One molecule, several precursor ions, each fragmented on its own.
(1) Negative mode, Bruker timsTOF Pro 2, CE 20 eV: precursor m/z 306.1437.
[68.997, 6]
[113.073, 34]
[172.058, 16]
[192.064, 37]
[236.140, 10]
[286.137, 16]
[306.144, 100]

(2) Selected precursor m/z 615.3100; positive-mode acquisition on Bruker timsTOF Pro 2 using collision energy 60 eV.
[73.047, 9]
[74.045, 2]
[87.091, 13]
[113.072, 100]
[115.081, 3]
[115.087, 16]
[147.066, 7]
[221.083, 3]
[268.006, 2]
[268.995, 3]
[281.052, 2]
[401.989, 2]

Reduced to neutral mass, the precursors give 307.1510 from 306.1437 as [M-H]-; 307.1514 from 615.3100 as [2M+H]+.
Elemental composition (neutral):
C13H20F3N3O2
Main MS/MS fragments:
from the [2M+H]+ precursor, 115.087 C5H11N2O+, 113.072 C5H9N2O+, 87.091 C4H11N2+
Molecule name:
N-(1-cyclopentyl-2,2,2-trifluoroethyl)-4-methyl-3-oxopiperazine-1-carboxamide
Give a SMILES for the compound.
CN1CCN(C(=O)NC(C2CCCC2)C(F)(F)F)CC1=O
